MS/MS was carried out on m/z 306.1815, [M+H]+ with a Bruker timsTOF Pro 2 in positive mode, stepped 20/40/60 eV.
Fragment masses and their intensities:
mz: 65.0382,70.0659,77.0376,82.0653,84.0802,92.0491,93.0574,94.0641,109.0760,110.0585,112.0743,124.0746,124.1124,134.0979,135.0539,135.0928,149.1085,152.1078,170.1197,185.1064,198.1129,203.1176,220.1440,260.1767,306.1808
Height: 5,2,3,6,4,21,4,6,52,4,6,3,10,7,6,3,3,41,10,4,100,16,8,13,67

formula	C16H23N3O3
name	2-{4-[(5-methylpyridin-2-yl)carbamoyl]piperidin-1-yl}butanoic acid
smiles	N(C(=O)C1CCN(C(CC)C(=O)O)CC1)c1ccc(C)cn1
